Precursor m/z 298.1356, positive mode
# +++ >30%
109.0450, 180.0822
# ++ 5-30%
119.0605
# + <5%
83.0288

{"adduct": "[M+H]+", "formula": "C17H16FN3O", "fragments": "180.0822 C10H11FNO+, 119.0605 C7H7N2+, 109.0450 C7H6F+", "diagnostic_ions": "109.0450 = fluorobenzyl", "groups": "amide, benzene ring, imidazole, aryl fluoride", "smiles": "O=C(Cc1ccccc1F)NCCn1cnc2ccccc21", "instrument": "Bruker timsTOF Pro 2", "collision_energy": "40 eV", "ccs": "162.3"}
